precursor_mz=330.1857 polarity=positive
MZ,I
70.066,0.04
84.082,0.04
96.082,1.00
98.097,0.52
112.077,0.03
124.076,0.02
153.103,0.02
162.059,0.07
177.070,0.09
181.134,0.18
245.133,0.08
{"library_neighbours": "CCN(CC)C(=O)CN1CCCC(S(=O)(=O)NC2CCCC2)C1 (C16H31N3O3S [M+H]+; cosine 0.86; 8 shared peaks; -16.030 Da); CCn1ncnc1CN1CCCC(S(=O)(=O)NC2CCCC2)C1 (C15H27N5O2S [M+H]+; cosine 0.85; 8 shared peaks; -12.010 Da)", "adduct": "[M+H]+", "neutral_mass": "329.1773", "candidate_formulas": "C12H28FN3O4S (-0.1 ppm), C20H24FNO2 (-2.1 ppm), C15H27N3O3S (+3.4 ppm); 31 CHNOPSFCl formulas within 10 ppm", "formula": "C15H27N3O3S", "fragments": "245.133 C11H21N2O2S+, 181.134 C10H17N2O+, 162.059 C6H12NO2S+, 112.077 C6H10NO+, 98.097 C6H12N+, 96.082 C6H10N+, 84.082 C5H10N+, 70.066 C4H8N+", "groups": "amide; tertiary amine; sulfonamide; piperidine", "smiles": "O=C(CN1CCCC(S(=O)(=O)NC2CCCC2)C1)NC1CC1", "instrument": "Bruker timsTOF Pro 2", "collision_energy": "40 eV", "ccs": "181.0"}
